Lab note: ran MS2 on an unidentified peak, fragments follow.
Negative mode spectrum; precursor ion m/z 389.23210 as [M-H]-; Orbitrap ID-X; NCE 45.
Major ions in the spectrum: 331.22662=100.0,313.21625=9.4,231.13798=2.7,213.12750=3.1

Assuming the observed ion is [M-H]-, M is 389.23210 + 1.0073 = 390.2394 Da.
At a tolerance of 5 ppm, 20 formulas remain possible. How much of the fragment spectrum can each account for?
C17H35N4O4P -0.6 ppm, 95%
C13H32F2N6O5 -2.2 ppm, 100%
C23H34O5 -3.2 ppm, 100%
C19H35F5S +3.6 ppm, 95%
Result: C23H34O5 (-3.2 ppm, RDBE 7). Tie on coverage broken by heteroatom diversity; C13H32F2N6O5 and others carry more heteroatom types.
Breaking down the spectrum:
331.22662 C21H31O3-, loss of C2H2O2
313.21625 C21H29O2-, loss of C2H4O3
213.12750 C15H17O-, loss of C8H16O4
Candidate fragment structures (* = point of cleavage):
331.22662 *Oc1cccc2c1CC1CC(O)C(CCC(O)CCCCC)C1C2
313.21625 *c1cccc2c1CC1CC(O)C(CCC(O)CCCCC)C1C2
213.12750 *CCC1C(O)CC2Cc3c(*)cccc3CC21
Our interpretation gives Treprostinil (C23H34O5): CCCCCC(O)CCC1C(O)CC2Cc3c(cccc3OCC(=O)O)CC21
Likely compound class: Phenoxyacetic acid derivatives
